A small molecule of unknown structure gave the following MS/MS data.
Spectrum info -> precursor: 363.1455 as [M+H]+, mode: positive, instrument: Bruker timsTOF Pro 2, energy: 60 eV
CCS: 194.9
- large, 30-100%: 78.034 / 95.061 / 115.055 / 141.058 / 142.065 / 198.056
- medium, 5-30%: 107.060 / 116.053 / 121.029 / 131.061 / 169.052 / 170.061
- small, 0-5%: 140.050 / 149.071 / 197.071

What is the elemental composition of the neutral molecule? C20H18N4O3. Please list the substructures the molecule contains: amide, benzene ring, pyridine. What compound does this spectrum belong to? N-(pyridin-2-yl)-3-{[4-(pyridin-3-yloxy)phenyl]formamido}propanamide. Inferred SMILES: O=C(CCNC(=O)c1ccc(Oc2cccnc2)cc1)Nc1ccccn1.
